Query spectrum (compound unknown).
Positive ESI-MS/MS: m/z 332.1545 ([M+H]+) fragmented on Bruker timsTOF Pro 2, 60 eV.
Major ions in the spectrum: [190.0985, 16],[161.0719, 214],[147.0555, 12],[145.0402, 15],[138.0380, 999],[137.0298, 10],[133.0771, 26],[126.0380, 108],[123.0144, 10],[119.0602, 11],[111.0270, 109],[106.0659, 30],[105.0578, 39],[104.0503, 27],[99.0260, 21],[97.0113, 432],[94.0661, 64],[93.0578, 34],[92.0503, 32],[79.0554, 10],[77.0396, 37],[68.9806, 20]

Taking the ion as [M+H]+, the neutral mass is 332.1545 - 1.0073 = 331.1472 Da.
There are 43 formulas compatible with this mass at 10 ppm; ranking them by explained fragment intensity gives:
C16H21N5OS +1.6 ppm, 100%
C13H22FN5O2S -1.8 ppm, 99%
C14H26N3O2PS -3.4 ppm, 99%
C14H23FN3O3P +3.4 ppm, 98%
C13H19F2N5O3 +4.9 ppm, 98%
Tie-break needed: C16H21N5OS = C13H22FN5O2S on fragment coverage. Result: C16H21N5OS (+1.6 ppm, RDBE 9).
Candidate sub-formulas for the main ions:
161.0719 C9H9N2O+, loss of C7H13N3S
138.0380 C7H8NS+, loss of C9H14N4O
126.0380 C6H8NS+, loss of C10H14N4O
106.0659 C7H8N+, loss of C9H14N4OS
105.0578 C7H7N+, loss of C9H15N4OS
93.0578 C6H7N+, loss of C10H15N4OS
92.0503 C6H6N+, loss of C10H16N4OS
In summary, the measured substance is NC(=O)c1cnn2c1CC(CNCc1nc3c(s1)CCC3)CC2, of composition C16H21N5OS.
